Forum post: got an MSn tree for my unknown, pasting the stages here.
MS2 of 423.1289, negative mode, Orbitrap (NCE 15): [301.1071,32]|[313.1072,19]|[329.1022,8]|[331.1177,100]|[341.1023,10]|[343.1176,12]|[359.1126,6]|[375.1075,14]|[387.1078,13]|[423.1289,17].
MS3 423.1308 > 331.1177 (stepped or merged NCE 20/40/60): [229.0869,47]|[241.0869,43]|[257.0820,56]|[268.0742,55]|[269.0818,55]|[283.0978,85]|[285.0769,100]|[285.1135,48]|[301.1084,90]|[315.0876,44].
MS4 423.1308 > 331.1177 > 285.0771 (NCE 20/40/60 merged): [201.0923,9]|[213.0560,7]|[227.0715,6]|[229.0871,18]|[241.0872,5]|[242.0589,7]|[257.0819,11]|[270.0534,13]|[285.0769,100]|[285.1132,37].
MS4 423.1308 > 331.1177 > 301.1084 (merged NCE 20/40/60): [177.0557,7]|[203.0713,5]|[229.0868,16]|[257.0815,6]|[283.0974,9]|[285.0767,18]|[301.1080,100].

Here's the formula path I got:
C20H23O10- -(C2H4O4)-> C18H19O6- -(C2H6O)-> C16H13O5-
C20H23O10- -(C2H4O4)-> C18H19O6- -(CH2O)-> C17H17O5-
Question: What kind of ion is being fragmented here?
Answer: [M-H]-
Question: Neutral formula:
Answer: C20H24O10
Question: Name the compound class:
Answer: Lipids and lipid-like molecules / Prenol lipids
Question: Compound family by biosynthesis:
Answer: Terpenoids; Triterpenoids; Quassinoids
Question: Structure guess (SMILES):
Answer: C1C2C(C)=CC(=O)C(O)C2(C)C2C3(O)OCC24C1OC(=O)C(O)C4(O)C1(CO1)C3O
Question: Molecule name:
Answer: Pasakbumin b
Question: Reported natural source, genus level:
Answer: Eurycoma
